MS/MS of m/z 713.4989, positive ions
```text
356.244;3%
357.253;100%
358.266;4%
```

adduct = [2M+H]+
formula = C22H32N2O2
instrument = Bruker timsTOF Pro 2
collision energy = 20 eV
ccs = 267.3
